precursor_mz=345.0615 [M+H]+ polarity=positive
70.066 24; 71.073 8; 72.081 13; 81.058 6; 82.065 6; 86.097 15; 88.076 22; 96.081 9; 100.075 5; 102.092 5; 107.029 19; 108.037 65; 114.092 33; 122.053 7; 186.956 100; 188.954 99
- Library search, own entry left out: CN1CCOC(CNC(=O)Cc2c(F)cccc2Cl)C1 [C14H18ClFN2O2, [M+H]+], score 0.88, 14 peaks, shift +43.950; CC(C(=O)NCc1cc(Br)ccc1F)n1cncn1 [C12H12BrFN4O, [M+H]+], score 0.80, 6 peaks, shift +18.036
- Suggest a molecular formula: C14H18BrFN2O2
- Write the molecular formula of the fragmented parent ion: C14H19BrFN2O2+
- Peak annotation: 186.956 C7H5BrF+; 114.092 C6H12NO+; 108.037 C7H5F+; 107.029 C7H4F+; 88.076 C4H10NO+; 86.097 C5H12N+; 72.081 C4H10N+; 70.066 C4H8N+
- Tentative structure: CN1CCOC(CNC(=O)Cc2ccc(F)c(Br)c2)C1
- Compound: 2-(3-bromo-4-fluorophenyl)-N-[(4-methylmorpholin-2-yl)methyl]acetamide
- MS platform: Bruker timsTOF Pro 2
- Energy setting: 60 eV
- Collision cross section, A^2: 165.5
